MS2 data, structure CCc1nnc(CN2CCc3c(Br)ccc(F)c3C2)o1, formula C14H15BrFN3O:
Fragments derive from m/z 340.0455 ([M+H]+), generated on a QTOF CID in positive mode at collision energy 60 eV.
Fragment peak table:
MAJOR, > 30 %: 134.0531 [C9H7F+]. MODERATE, 5–30 %: 133.0452 [C9H6F+],136.0687 [C9H9F+],148.0562 [C9H7FN+],162.0717 [C10H9FN+],241.9976 [C10H10BrFN+]. MINOR, ≤ 5 %: 115.0547 [C9H7+],122.0530 [C8H7F+],161.0637 [C10H8FN+],200.9714 [C8H7BrF+],239.9819 [C10H8BrFN+].
Collision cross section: 170.6
